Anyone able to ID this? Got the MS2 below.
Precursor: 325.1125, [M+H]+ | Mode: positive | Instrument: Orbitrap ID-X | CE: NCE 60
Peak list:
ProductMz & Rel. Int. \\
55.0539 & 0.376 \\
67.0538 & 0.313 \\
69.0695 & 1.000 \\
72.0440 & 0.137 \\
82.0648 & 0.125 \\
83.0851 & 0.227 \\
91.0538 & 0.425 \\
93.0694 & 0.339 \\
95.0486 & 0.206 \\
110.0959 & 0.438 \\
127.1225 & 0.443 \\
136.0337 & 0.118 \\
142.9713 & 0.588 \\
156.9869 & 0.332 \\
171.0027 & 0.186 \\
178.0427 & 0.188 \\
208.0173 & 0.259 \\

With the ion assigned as [M+H]+, the free molecule has mass 325.1125 - 1.0073 = 324.1052.
Accurate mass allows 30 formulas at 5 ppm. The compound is C16H21ClN2OS (-3.4 ppm, 7 rings plus double bonds).
Candidate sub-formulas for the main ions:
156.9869 C7H6ClS+, loss of C9H16N2O
142.9713 C6H4ClS+, loss of C10H18N2O
127.1225 C7H15N2+, loss of C9H7ClOS
110.0959 C7H12N+, loss of C9H10ClNOS
93.0694 C7H9+, loss of C9H13ClN2OS
91.0538 C7H7+, loss of C9H15ClN2OS
69.0695 C5H9+, loss of C11H13ClN2OS
67.0538 C5H7+, loss of C11H15ClN2OS
55.0539 C4H7+, loss of C12H15ClN2OS
Proposed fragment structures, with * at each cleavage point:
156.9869 *CSc1ccc(Cl)cc1
142.9713 *Sc1ccc(Cl)cc1
127.1225 *NN=C1CCCCCC1
110.0959 *N=C1CCCCCC1
This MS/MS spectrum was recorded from O=C(CCSc1ccc(Cl)cc1)NN=C1CCCCCC1, which has the formula C16H21ClN2OS.
